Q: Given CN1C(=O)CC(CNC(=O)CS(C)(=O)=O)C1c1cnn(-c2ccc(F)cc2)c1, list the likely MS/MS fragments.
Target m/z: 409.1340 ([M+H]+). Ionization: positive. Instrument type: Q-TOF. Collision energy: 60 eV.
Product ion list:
+++ (>30%): 186.0707 213.0833 [C13H10FN2+]
++ (5-30%): 110.0407 110.0608 122.0409 172.0570 [C11H7FN+] 175.0691 185.0638 188.0881 198.0722 [C13H9FN+] 199.0685 200.0750 201.0826 [C12H10FN2+] 212.0754 215.0990 [C13H12FN2+] 241.0776 [C14H10FN2O+]
